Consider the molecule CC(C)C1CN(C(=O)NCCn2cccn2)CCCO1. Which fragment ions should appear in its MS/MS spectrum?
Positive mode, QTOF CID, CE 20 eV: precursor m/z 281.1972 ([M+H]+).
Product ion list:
mz=86.061 int=2 (C4H8NO+), mz=138.067 int=100 (C6H8N3O+), mz=144.139 int=89 (C8H18NO+), mz=170.119 int=3 (C9H16NO2+)
mz=213.161 int=55 (C11H21N2O2+), mz=281.198 int=12 (C14H25N4O2+)
